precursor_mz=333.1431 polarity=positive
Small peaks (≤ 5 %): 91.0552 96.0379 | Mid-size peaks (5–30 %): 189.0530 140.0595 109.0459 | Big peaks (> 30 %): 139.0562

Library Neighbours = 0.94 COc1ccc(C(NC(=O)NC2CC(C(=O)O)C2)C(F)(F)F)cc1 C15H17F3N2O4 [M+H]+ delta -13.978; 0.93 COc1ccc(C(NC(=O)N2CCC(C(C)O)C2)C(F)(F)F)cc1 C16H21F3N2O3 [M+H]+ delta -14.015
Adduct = [M+H]+
Formula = C15H19F3N2O3
Groups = alcohol, methoxy, urea, benzene ring, trifluoromethyl
Smiles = CCC1(O)CN(C(=O)NC(c2ccc(OC)cc2)C(F)(F)F)C1
Instrument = Bruker timsTOF Pro 2
Collision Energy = 60 eV
Ccs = 174.6
